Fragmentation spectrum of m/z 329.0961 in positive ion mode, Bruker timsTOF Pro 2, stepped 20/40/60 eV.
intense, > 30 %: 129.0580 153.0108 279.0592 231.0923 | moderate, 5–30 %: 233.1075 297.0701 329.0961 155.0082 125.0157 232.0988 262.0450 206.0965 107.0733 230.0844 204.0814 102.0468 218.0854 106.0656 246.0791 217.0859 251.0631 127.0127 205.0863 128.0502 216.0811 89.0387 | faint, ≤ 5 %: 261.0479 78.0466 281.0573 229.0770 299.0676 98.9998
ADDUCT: [M+H]+
NEUTRAL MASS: 328.0882
CANDIDATE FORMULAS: C10H22ClN4O2PS (-0.4 ppm), C17H16N2O3S (+2.0 ppm), C18H17O4P (+7.2 ppm), C12H20ClF2N2O2P (-9.4 ppm), C14H17F5OS (-9.8 ppm); 79 CHNOPSFCl formulas within 10 ppm
FORMULA: C17H16N2O3S
FRAGMENTS: 297.0701 C16H13N2O2S+; 279.0592 C16H11N2OS+; 251.0631 C15H11N2S+; 129.0580 C9H7N+; 128.0502 C9H6N+; 107.0733 C7H9N+; 106.0656 C7H8N+; 102.0468 C8H6+
SMILES: COCc1cccc(NS(=O)(=O)c2cccc3ncccc23)c1
